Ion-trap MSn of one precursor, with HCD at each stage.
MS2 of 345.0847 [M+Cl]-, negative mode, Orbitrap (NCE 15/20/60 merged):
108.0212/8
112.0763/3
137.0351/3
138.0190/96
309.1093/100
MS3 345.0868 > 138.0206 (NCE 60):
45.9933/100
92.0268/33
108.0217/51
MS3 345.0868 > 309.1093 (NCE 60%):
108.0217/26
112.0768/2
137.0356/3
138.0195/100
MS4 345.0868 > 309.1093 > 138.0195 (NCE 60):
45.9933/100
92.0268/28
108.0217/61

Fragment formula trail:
C14H18ClN2O6- -(C8H14ClNO3)-> C6H4NO3-
C14H18ClN2O6- -(ClH)-> C14H17N2O6- -(C8H13NO3)-> C6H4NO3-
1. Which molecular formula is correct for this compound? C14H18N2O6
2. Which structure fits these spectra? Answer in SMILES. CC(C)(CCC(=O)O)NC(=O)COc1ccc([N+](=O)[O-])cc1
